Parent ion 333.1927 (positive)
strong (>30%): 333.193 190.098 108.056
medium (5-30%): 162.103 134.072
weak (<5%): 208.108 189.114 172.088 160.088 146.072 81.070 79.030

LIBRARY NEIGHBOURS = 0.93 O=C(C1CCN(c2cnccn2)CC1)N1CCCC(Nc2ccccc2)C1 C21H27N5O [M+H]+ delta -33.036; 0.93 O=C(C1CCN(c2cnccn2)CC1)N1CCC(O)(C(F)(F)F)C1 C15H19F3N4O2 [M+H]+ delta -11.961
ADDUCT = [M+H]+
FORMULA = C17H24N4O3
PRECURSOR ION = C17H25N4O3+
SMILES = O=C(O)C1CCCC(NC(=O)C2CCN(c3cnccn3)CC2)C1
INSTRUMENT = Bruker timsTOF Pro 2
COLLISION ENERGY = 20/40/60 eV combined
CCS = 180.1
